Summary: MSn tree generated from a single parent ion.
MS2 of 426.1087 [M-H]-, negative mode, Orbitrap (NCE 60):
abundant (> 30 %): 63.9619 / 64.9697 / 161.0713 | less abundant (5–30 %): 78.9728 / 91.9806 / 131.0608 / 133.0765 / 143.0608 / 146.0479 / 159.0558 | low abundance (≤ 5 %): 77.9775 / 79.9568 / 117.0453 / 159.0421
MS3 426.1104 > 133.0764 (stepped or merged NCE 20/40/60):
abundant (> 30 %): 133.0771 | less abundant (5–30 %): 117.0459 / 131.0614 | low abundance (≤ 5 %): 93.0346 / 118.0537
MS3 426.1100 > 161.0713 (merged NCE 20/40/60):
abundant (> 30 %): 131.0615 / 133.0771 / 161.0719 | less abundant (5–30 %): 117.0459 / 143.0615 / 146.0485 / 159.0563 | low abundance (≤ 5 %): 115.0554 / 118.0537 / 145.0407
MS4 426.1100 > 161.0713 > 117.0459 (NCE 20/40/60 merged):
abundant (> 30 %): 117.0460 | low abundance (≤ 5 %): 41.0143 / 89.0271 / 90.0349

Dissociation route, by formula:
C19H19F3N3O3S- -(C11H10F3NO3S)-> C8H9N2-
C19H19F3N3O3S- -(C10H10F3NO2S)-> C9H9N2O- -(C2H4O)-> C7H5N2-
Question: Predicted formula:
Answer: C19H20F3N3O3S
Question: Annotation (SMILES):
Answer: Cc1nn(CCNS(=O)(=O)Cc2ccc(C(F)(F)F)cc2)c(C)c1-c1ccco1
